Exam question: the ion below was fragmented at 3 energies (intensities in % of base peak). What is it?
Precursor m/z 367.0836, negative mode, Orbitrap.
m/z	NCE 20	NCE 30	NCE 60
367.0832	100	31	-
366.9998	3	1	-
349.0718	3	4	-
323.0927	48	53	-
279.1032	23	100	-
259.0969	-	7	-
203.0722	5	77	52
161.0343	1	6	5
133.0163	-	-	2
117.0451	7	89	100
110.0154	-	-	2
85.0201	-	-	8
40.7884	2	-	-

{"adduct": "[M-H]-", "fragments": "323.0927 C17H12FN4O2-, 279.1032 C16H12FN4-", "formula": "C18H13FN4O4", "smiles": "c1(Nc2nc(Nc3cccc(C(=O)O)c3)ncc2F)ccc(C(=O)O)cc1"}
